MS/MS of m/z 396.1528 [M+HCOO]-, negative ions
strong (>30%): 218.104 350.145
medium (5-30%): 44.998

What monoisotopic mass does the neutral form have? 351.1543. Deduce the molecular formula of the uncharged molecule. C15H21N5O5. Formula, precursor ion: C16H22N5O7-. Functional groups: alcohol, imidazole, pyrimidine. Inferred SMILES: OCC1OC(n2cnc3c(NC4CCCC4O)ncnc32)C(O)C1O. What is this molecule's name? N-2-Hydroxycyclopentyladenosine. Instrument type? Orbitrap ID-X. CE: NCE 20.
